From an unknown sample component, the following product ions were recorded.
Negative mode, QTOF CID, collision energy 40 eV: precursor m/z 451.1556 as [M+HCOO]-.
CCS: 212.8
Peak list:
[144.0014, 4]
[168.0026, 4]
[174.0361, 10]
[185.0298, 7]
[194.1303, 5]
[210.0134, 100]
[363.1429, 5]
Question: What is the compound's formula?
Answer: C20H24ClFN4O2
Question: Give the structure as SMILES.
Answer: Cc1nn(C(C)C)c(C)c1CC(=O)NC1CC(=O)N(c2ccc(Cl)c(F)c2)C1
Question: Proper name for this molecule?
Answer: N-[1-(4-chloro-3-fluorophenyl)-5-oxopyrrolidin-3-yl]-2-[3,5-dimethyl-1-(propan-2-yl)-1H-pyrazol-4-yl]acetamide
